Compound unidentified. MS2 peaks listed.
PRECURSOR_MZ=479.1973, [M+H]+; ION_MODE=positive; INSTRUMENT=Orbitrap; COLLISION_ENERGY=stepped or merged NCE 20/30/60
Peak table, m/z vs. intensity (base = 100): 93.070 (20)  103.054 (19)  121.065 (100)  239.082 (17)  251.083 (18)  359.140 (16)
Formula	C30H26N2O4
Class	Anthracenes / Anthraquinones
Smiles	O=C1c2ccccc2C(=O)c2c(NCCc3ccc(O)cc3)ccc(NCCc3ccc(O)cc3)c21
